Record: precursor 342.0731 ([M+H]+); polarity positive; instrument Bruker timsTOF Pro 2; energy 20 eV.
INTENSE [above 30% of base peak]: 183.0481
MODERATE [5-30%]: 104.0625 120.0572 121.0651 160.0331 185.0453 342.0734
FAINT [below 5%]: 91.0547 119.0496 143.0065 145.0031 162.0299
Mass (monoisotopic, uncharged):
341.0653
Deduce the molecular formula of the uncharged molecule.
C16H17ClFNO2S
Hydrogen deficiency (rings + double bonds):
8
Structure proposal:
O=S(C)(=O)CC(NCc1cc(F)ccc1Cl)c1ccccc1
